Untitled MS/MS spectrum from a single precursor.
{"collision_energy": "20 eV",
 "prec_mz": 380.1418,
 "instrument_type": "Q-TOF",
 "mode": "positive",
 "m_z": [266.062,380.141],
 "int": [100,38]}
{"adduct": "[M+H]+", "formula": "C21H18FN3O3", "groups": "amide, lactam, benzene ring, aryl fluoride", "smiles": "c1(-c2cnc(-c3ccccc3C(=O)N3CCNC(=O)CC3)o2)ccccc1F"}
